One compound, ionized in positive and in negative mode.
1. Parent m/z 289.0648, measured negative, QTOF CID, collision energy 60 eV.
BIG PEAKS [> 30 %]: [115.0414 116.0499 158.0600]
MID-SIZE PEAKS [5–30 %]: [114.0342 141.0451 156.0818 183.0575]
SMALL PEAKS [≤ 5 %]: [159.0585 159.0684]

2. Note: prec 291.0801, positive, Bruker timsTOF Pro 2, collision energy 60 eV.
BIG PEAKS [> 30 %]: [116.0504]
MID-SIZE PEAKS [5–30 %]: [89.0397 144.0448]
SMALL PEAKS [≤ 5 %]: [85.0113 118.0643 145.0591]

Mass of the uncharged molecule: 290.0721 from 289.0648 as [M-H]-, 290.0728 from 291.0801 as [M+H]+.
Question: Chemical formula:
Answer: C14H14N2O3S
Question: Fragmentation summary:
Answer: from the [M+H]+ precursor, 144.0448 C9H6NO+, 116.0504 C8H6N+
Question: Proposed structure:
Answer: O=C(NC1(C(=O)O)CCSC1)c1ccc2cc[nH]c2c1
Question: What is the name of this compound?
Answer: 3-(1H-indole-6-amido)thiolane-3-carboxylic acid
